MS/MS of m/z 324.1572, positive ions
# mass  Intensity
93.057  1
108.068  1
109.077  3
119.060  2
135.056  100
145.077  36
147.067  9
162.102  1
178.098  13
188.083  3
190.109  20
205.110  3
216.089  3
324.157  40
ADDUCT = [M+H]+
FORMULA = C16H17N7O
PRECURSOR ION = C16H18N7O+
FRAGMENTS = 190.109 C9H12N5+, 178.098 C9H12N3O+, 135.056 C7H7N2O+
SMILES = CC(NC(=O)NCc1ccncc1)c1nnnn1-c1ccccc1
NAME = 3-[1-(1-phenyl-1H-1,2,3,4-tetrazol-5-yl)ethyl]-1-[(pyridin-4-yl)methyl]urea
INSTRUMENT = Bruker timsTOF Pro 2
COLLISION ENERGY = 20 eV
CCS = 174.2
